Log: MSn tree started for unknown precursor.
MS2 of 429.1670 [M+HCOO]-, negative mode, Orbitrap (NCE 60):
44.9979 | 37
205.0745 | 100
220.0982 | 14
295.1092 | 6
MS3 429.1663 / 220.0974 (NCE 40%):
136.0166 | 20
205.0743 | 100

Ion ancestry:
C22H25N2O7-, minus C10H11NO4 gives C12H14NO3-
1. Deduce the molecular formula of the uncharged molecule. C21H24N2O5
2. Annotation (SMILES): COc1ccc(NC(=O)COc2ccc(C(=O)N3CCCC3)cc2OC)cc1
